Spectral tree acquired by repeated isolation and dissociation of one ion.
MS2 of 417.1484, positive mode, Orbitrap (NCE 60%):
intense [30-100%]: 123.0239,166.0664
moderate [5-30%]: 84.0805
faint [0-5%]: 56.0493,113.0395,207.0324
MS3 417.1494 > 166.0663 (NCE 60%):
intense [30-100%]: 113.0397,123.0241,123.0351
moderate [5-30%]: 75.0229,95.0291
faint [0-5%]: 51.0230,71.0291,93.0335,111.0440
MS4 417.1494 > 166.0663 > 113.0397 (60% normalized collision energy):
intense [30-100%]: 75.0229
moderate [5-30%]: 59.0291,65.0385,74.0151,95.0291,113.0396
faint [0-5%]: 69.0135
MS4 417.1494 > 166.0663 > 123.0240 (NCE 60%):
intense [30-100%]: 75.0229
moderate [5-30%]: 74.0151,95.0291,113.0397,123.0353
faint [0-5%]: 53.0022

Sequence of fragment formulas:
C21H23ClFN4O2+ -(C12H14ClN3O)-> C9H9FNO+ -(C3H3N)-> C6H6FO+
C21H23ClFN4O2+ -(C12H14ClN3O)-> C9H9FNO+ -(C2H5N)-> C7H4FO+
1. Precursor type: [M+H]+
2. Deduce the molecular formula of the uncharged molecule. C21H22ClFN4O2
3. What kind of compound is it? Benzenoids > Benzene and substituted derivatives > Benzoic acids and derivatives
4. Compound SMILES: O=C(NCCN1CCC(n2c(=O)[nH]c3cc(Cl)ccc32)CC1)c1ccc(F)cc1
5. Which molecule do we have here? Halopemide
